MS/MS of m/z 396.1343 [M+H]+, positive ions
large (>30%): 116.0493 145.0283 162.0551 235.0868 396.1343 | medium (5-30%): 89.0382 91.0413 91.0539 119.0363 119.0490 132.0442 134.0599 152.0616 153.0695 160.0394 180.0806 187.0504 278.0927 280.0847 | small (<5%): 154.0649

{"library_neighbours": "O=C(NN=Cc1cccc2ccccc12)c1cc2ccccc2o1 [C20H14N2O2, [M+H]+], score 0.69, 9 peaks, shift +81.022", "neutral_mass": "395.1270", "formula": "C24H17N3O3", "diagnostic_ions": "91.0539 = benzyl/tropylium", "smiles": "N#Cc1ccccc1COc1ccc(C=NNC(=O)c2cc3ccccc3o2)cc1", "instrument": "Orbitrap ID-X", "collision_energy": "NCE 20/30/60 merged"}
